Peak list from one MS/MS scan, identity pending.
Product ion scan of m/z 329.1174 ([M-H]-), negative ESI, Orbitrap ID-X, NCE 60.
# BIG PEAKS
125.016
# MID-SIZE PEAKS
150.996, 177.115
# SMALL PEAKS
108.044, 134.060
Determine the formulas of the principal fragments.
177.115 C9H13N4-, 150.996 C8H4ClO-, 125.016 C7H6Cl-
What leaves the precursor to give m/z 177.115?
C8H5ClO
Elemental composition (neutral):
C17H19ClN4O
What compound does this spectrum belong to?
2-(4-CHLOROPHENYL)-N-[2-(PIPERIDIN-1-YL)PYRIMIDIN-5-YL]ACETAMIDE
SMILES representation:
O=C(Cc1ccc(Cl)cc1)Nc1cnc(N2CCCCC2)nc1
